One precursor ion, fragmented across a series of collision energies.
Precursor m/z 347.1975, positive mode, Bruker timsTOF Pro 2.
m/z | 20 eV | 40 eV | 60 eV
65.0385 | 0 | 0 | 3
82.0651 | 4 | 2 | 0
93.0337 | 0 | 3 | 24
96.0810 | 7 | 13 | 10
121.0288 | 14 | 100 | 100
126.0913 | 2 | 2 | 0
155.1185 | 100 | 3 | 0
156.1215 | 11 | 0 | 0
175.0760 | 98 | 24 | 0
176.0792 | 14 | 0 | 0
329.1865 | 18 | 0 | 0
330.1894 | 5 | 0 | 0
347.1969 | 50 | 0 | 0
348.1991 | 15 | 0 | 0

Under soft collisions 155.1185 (C8H15N2O+) leads; under hard collisions 121.0288 (C7H5O2+) leads.
Q: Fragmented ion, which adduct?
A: [M+H]+
Q: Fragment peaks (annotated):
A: 329.1865 C19H25N2O3+; 175.0760 C11H11O2+; 155.1185 C8H15N2O+; 121.0288 C7H5O2+; 96.0810 C6H10N+; 93.0337 C6H5O+
Q: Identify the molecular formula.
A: C19H26N2O4
Q: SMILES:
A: CNC(=O)CC1(O)CCCN(C(=O)c2ccc(OC3CCC3)cc2)C1
